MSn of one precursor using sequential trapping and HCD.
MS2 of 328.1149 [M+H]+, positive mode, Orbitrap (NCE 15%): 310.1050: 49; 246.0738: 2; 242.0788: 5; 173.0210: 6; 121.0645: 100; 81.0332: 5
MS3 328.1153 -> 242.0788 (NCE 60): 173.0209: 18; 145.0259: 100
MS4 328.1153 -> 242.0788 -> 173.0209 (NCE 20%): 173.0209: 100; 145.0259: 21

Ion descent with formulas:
C16H17F3NO3+ -(C4H6O2)-> C12H11F3NO+ -(C4H7N)-> C8H4F3O+
What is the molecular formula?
C16H16F3NO3
Proposed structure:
C(c1ccco1)C(C)(O)CNC(=O)c1ccccc1C(F)(F)F
